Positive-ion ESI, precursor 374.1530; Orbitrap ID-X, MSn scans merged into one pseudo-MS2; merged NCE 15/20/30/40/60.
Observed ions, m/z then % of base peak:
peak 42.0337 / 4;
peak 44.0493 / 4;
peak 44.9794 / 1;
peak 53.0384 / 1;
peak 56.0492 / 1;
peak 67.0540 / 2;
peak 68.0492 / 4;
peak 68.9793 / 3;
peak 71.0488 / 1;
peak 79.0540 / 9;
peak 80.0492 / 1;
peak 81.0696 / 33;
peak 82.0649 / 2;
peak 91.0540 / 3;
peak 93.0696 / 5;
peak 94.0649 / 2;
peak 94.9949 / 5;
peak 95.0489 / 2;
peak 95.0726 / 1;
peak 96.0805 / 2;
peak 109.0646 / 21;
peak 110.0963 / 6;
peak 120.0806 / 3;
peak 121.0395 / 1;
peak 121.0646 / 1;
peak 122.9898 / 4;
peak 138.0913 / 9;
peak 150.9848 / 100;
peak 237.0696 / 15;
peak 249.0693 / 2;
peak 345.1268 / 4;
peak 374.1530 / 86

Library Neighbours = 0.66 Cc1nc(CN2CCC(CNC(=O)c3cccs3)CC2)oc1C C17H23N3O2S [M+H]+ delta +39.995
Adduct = [M+H]+
Neutral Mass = 373.1460
Formula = C19H23N3O3S
Fragments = 150.9848 C7H3O2S+, 138.0913 C8H12NO+, 109.0646 C7H9O+, 81.0696 C6H9+, 79.0540 C6H7+
Smiles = O=C(c1cc2occc2s1)N1CCN(C(=O)C2CC23CCNCC3)CC1
